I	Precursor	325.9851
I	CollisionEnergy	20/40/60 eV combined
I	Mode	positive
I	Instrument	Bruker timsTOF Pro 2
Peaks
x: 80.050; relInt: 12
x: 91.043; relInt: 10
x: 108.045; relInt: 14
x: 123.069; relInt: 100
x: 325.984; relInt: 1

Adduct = [M+H]+
Neutral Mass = 324.9772
Precursor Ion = C13H13BrNO2S+
Fragments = 123.069 C7H9NO+, 108.045 C6H6NO+, 91.043 C6H5N+, 80.050 C5H6N+
Formula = C13H12BrNO2S
Rdbe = 8
Groups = methoxy, benzene ring, pyridine, aryl bromide
Smiles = COc1cccc(CS(=O)c2cccc(Br)c2)n1
Name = 2-[(3-bromobenzenesulfinyl)methyl]-6-methoxypyridine
